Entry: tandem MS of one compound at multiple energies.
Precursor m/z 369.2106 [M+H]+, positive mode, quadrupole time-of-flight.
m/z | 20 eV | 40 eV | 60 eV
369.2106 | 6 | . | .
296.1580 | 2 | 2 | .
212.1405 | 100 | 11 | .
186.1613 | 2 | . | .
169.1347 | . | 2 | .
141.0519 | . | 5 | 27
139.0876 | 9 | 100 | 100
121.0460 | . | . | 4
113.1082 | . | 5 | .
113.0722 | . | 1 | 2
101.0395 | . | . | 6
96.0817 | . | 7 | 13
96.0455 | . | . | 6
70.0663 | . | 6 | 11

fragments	212.1405 C10H18N3O2+, 141.0519 C8H7F2+, 96.0817 C6H10N+, 70.0663 C4H8N+
formula	C18H26F2N4O2
name	2-[4-({[1-(3,4-difluorophenyl)ethyl]carbamoyl}amino)piperidin-1-yl]-N,N-dimethylacetamide
smiles	CC(NC(=O)NC1CCN(CC(=O)N(C)C)CC1)c1ccc(F)c(F)c1
